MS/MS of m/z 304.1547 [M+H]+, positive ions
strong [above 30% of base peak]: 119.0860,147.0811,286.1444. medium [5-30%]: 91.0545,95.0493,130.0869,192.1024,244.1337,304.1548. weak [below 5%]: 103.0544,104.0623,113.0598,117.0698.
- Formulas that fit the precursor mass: C17H21NO4 (+1.2 ppm), C11H23F2NO6 (-6.3 ppm), C17H22ClN3 (-9.2 ppm); 23 CHNOPSFCl formulas within 10 ppm
- Based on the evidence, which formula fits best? C17H21NO4
- Assigned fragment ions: 286.1444 C17H20NO3+; 244.1337 C15H18NO2+; 147.0811 C10H11O+; 119.0860 C9H11+; 95.0493 C6H7O+
- Identify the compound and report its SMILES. C1Oc2cc(C)c(C)cc2C1C(=O)NC1(CC(=O)O)CCC1
- Identify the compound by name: 2-[1-(5,6-dimethyl-2,3-dihydro-1-benzofuran-3-amido)cyclobutyl]acetic acid
- Which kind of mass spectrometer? Bruker timsTOF Pro 2
- CE: 20/40/60 eV combined
- CCS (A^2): 169.7
